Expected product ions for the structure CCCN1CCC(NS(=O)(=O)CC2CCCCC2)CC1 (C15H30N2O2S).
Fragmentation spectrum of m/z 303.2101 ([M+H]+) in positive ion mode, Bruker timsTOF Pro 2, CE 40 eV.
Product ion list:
# S (> 30 %)
126.1286
# M (5–30 %)
84.0823, 98.0979
# W (≤ 5 %)
96.0819, 124.1130, 303.2105
